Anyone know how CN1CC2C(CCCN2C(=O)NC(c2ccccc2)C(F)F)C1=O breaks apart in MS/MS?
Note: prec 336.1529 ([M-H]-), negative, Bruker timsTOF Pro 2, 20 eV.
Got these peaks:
|Ion m/z|Abund|Ion|
|:-:|:-:|:-:|
|124.0771|27|C7H10NO-|
|153.1039|10||
|158.0473|3|C9H6N2O-|
|162.0357|28|C9H5FNO-|
|182.0426|6|C9H6F2NO-|
|296.1408|19|C17H18N3O2-|
|316.1474|71|C17H19FN3O2-|
|336.1541|100|C17H20F2N3O2-|
